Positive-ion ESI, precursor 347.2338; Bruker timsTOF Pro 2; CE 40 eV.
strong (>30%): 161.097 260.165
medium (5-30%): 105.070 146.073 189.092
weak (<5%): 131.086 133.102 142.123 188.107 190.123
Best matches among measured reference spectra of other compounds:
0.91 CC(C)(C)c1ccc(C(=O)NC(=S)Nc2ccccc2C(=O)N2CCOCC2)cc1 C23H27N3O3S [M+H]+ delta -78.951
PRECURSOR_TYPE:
[M+H]+
So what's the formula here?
C20H30N2O3
What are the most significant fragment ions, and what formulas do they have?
260.165 C16H22NO2+, 189.092 C12H13O2+, 161.097 C11H13O+, 146.073 C10H10O+, 105.070 C8H9+
What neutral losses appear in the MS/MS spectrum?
C4H9NO (morpholine) to 260.165
What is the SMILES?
COc1cc(C2(C(=O)NCC(C)CN3CCOCC3)CC2)ccc1C
